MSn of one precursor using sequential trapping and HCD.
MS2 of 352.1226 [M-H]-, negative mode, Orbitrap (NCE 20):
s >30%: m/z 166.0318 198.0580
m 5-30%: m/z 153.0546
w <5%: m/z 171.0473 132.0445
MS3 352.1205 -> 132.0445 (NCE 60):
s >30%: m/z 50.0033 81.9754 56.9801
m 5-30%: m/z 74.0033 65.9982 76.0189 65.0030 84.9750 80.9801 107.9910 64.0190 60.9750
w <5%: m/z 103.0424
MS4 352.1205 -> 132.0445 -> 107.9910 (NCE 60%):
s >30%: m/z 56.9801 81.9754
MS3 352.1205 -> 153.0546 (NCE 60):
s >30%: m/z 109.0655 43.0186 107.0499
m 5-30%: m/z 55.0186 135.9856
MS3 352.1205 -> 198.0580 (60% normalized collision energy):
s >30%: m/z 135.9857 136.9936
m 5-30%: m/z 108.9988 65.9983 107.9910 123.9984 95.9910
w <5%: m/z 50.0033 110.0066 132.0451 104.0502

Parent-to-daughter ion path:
C17H22NO5S- -(C9H16O4S)-> C8H6NO-
C17H22NO5S- -(C9H13NO2S)-> C8H9O3-
C17H22NO5S- -(C8H10O3)-> C9H12NO2S-
FORMULA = C17H23NO5S
CLASS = Thiophenes / Thiophene carboxylic acids and derivatives
SMILES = CCCc1cc(C(=O)OC)c(NC(=O)C2CCCCC2C(=O)O)s1
